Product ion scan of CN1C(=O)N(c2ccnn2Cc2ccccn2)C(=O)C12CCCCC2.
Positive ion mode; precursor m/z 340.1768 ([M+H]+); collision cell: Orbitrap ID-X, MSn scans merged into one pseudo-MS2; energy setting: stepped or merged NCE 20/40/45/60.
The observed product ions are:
STRONG, over 30% | 110.0599 [C6H8NO+]; 201.0771 [C10H9N4O+]; 340.1768 [C18H22N5O2+]
MEDIUM, 5 to 30% | 65.0385 [C5H5+]; 81.0698 [C6H9+]; 92.0494 [C6H6N+]; 112.1120 [C7H14N+]; 131.0603; 140.1069 [C8H14NO+]; 158.0712 [C9H8N3+]
WEAK, up to 5% | 93.0572 [C6H7N+]; 109.0648 [C7H9O+]; 175.0980 [C9H11N4+]; 255.1606 [C15H19N4+]
